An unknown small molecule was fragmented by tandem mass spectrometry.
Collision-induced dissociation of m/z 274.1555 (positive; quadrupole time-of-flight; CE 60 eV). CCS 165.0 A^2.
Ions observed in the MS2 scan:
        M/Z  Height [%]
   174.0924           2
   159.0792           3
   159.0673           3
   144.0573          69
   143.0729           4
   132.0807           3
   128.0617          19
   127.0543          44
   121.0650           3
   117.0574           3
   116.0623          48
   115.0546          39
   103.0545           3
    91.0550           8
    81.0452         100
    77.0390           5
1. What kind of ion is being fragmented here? [M+H]+
2. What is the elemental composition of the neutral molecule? C15H19N3O2
3. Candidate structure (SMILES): COc1cccc(C2CC(O)CN2Cc2c[nH]cn2)c1
